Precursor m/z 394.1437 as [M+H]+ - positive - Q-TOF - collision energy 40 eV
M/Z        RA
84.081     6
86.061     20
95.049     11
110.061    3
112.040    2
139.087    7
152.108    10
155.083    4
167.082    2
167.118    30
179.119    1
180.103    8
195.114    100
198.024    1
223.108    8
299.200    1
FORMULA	C18H23N3O5S
FRAGMENTS	195.114 C10H15N2O2+, 167.118 C9H15N2O+, 152.108 C9H14NO+, 95.049 C6H7O+, 86.061 C4H8NO+
SMILES	c1(NC(=O)CCCN2C(=O)NC3(CCCC3)C2=O)cccc(S(C)(=O)=O)c1
